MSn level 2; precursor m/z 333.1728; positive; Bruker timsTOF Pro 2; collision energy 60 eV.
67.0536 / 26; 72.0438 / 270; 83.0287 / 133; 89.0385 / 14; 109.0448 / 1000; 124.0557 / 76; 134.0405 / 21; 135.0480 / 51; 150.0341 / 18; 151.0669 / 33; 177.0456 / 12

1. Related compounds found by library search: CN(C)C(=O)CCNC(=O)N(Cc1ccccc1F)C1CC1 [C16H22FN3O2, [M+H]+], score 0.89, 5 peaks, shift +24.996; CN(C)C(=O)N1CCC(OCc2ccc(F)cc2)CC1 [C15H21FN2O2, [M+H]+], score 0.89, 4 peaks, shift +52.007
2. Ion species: [M+H]+
3. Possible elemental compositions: C19H25ClN2O (-0.1 ppm), C17H21FN4O2 (+2.0 ppm), C20H20N4O (+5.5 ppm), C12H21F5N4O (+5.9 ppm), C15H20F4N4 (+9.4 ppm); 40 CHNOPSFCl formulas within 10 ppm
4. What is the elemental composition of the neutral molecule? C17H21FN4O2
5. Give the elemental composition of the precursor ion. C17H22FN4O2+
6. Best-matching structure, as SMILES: CN(C)C(=O)N1CCC(c2nc(Cc3ccc(F)cc3)no2)CC1
